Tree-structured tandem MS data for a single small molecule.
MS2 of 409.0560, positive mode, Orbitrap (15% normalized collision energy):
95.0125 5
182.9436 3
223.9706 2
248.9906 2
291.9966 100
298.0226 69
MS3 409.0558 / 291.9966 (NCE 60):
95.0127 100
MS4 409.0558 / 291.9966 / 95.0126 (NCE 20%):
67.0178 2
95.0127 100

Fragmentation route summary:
C21H18BrN2O2+, minus C8H7N gives C13H11BrNO2+, minus C8H8BrN gives C5H3O2+
adduct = [M+H]+
formula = C21H17BrN2O2
smiles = O=C(NCC(c1ccc(Br)cc1)c1c[nH]c2ccccc12)c1ccco1
